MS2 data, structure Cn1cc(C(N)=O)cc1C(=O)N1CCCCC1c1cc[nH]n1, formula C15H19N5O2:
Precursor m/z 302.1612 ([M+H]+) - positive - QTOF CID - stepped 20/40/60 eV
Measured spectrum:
mz,intensity
108.0448,29
120.0081,23
135.0922,9
136.0401,11
151.0508,29
152.0348,13
178.0978,7
285.1352,100
